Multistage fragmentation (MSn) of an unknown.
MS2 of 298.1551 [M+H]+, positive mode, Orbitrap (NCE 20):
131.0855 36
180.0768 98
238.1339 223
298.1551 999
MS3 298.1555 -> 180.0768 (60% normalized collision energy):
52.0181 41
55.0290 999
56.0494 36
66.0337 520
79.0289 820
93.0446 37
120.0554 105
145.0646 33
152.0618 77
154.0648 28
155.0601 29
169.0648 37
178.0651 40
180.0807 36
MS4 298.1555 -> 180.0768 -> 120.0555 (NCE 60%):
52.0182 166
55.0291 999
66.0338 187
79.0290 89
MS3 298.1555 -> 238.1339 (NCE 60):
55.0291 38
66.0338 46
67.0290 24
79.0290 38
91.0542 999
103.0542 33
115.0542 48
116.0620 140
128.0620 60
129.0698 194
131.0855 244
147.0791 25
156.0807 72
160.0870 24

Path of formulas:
C17H20N3O2+ -(C9H10)-> C8H10N3O2+ -(C2H4O2)-> C6H6N3+
C17H20N3O2+ -(C2H4O2)-> C15H16N3+
What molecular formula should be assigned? C17H19N3O2
Molecular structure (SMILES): COC(=O)c1cc(C)nc(N2CCC(c3ccccc3)C2)n1
